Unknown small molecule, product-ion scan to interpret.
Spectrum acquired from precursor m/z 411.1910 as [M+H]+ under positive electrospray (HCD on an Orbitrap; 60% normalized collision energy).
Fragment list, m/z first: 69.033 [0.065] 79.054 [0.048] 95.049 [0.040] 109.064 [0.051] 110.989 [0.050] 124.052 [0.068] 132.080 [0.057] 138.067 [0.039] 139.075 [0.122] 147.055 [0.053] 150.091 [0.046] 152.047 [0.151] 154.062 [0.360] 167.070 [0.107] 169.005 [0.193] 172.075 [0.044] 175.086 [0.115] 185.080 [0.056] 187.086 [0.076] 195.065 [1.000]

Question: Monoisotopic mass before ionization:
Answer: 410.1842
Question: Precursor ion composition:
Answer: C23H27N2O5+
Question: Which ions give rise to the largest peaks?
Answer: 195.065 C10H11O4+; 175.086 C10H11N2O+; 154.062 C8H10O3+; 152.047 C8H8O3+; 139.075 C8H11O2+
Question: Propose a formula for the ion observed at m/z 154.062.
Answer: C8H10O3+
Question: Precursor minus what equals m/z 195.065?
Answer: C13H16N2O
Question: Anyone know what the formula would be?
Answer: C23H26N2O5
Question: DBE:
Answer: 12
Question: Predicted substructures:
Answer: amide; methoxy; benzene ring
Question: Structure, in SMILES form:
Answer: COc1cc(C(=O)Nc2ccc3c(c2)N(C(=O)C2CC2)CCC3)cc(OC)c1OC
